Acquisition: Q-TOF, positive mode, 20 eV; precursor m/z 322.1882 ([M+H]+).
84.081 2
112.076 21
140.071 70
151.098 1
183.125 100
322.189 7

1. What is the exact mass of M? 321.1801
2. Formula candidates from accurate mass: C15H23N5O3 (+2.6 ppm), C10H24ClN9O (+5.3 ppm), C10H23F4N5O2 (+6.6 ppm), C15H26ClF2N3 (+8.1 ppm); 17 CHNOPSFCl formulas within 10 ppm
3. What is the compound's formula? C15H23N5O3
4. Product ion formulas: 183.125 C8H15N4O+, 140.071 C7H10NO2+, 112.076 C6H10NO+
5. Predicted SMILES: COC1CC(c2nc(C)n[nH]2)N(C(=O)CN2CCCCC2=O)C1
